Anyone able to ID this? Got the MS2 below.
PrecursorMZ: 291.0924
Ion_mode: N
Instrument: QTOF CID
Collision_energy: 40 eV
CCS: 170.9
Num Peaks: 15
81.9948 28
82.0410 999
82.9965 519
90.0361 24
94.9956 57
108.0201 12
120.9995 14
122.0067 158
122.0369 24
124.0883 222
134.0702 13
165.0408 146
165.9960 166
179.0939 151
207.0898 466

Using [M-H]-, the arithmetic 291.0924 + 1.0073 gives 292.0997 Da for M.
Taking C13H16N4O2S from the 39 candidates at 10 ppm (+1.0 ppm error, RDBE 8).
What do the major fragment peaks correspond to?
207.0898 C9H11N4O2-, loss of C4H4S
179.0939 C8H11N4O-, loss of C5H4OS
165.9960 C7H4NO2S-, loss of C6H11N3
124.0883 C6H10N3-, loss of C7H5NO2S
122.0067 C6H4NS-, loss of C7H11N3O2
82.9965 C4H3S-, loss of C9H12N4O2
82.0410 C3H4N3-, loss of C10H11NO2S
Substructures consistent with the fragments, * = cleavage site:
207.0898 *C(=O)NCC(=O)Nc1ccnn1C(C)C
179.0939 *NCC(=O)Nc1ccnn1C(C)C
165.9960 *C(=O)CNC(=O)c1cccs1
124.0883 *Nc1ccnn1C(C)C
Structure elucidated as CC(C)n1nccc1NC(=O)CNC(=O)c1cccs1; its formula is C13H16N4O2S.
